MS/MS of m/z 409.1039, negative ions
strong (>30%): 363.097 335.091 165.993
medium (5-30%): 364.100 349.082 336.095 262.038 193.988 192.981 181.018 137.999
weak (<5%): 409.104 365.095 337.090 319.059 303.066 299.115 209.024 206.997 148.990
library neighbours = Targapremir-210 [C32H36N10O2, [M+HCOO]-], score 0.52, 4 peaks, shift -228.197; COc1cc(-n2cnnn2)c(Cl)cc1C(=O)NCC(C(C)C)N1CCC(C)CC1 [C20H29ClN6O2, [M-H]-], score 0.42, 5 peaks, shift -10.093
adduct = [M+HCOO]-
formula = C15H17ClN6O3
precursor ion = C16H18ClN6O5-
groups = amide, methoxy, benzene ring, pyrrolidine, aryl chloride
smiles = O(C)c1cc(-n2cnnn2)c(Cl)cc1C(=O)N1CCC(NC(C)=O)C1
instrument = Bruker timsTOF Pro 2
collision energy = stepped 20/40/60 eV
ccs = 188.3
